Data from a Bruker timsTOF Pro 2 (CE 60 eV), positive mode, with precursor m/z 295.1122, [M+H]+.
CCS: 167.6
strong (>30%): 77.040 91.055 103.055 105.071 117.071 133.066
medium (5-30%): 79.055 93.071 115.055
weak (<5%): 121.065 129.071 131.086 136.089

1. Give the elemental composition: C14H18N2O3S
2. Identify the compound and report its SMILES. CC(C)(C)c1cc(S(=O)(=O)n2cccn2)ccc1OC
